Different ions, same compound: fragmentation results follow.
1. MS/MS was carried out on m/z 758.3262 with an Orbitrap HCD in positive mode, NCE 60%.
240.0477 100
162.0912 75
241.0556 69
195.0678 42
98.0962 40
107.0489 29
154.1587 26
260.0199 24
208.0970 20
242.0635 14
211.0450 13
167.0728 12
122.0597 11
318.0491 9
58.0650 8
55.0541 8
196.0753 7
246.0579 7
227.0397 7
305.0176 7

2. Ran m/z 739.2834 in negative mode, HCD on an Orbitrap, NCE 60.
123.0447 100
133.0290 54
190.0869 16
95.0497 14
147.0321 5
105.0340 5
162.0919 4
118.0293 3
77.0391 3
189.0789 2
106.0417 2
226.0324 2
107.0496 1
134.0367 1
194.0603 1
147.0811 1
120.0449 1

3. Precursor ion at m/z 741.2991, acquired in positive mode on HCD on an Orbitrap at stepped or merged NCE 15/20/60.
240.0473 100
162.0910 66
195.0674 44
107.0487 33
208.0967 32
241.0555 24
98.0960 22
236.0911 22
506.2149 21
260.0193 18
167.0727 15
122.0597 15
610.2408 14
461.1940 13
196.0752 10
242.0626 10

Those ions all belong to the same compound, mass 740.2924 from 758.3262 as [M+NH4]+; 740.2907 from 739.2834 as [M-H]-; 740.2918 from 741.2991 as [M+H]+.
1. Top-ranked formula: C37H48N4O8S2
2. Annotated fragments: from the [M+NH4]+ precursor, 240.0477 C14H10NOS+; 162.0912 C10H12NO+; 154.1587 C10H20N+; 107.0489 C7H7O+; 98.0962 C6H12N+
3. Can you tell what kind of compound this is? Carboxylic acids and derivatives / Amino acids, peptides, and analogues
4. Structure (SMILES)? CCCCC1(CCCC)CN(c2ccccc2)c2cc(SC)c(OCC(=O)NC(C(=O)NC(CC)C(=O)O)c3ccc(O)cc3)cc2S(=O)(=O)N1
5. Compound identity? Odevixibat
